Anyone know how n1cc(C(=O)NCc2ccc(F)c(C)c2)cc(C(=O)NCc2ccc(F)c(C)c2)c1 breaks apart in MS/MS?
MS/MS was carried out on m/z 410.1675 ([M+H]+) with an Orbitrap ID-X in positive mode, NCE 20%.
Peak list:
strong (>30%): 410.167
medium (5-30%): 123.060 138.071 273.104
